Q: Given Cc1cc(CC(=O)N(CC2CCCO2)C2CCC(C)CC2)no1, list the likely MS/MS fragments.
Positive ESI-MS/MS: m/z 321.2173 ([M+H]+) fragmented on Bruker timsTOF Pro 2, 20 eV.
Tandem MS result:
strong (30-100%): 225.124 [C11H17N2O3+], 321.218 [C18H29N2O3+]. medium (5-30%): 85.065 [C5H9O+], 141.066 [C6H9N2O2+], 207.113 [C11H15N2O2+]. weak (0-5%): 102.092 [C5H12NO+], 124.039 [C6H6NO2+], 198.186 [C12H24NO+].
Collision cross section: 177.3
